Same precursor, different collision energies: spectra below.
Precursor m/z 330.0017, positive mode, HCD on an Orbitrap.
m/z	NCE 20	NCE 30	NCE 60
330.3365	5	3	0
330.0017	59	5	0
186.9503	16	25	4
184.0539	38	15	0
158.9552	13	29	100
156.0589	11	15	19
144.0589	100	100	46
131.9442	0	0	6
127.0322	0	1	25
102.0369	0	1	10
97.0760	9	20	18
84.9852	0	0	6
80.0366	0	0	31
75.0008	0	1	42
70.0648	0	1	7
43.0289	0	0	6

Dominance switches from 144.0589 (C5H10N3S+) to 158.9552 (C4H4BrN2+) across the collision energy range.
ADDUCT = [M+H]+
FRAGMENTS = 186.9503 C5H4BrN2O+; 184.0539 C7H10N3OS+; 158.9552 C4H4BrN2+; 156.0589 C6H10N3S+; 144.0589 C5H10N3S+; 127.0322 C5H7N2S+; 80.0366 C4H4N2+
FORMULA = C10H12BrN5OS
SMILES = CC(C)c1nnc(NC(=O)Cn2cc(Br)cn2)s1
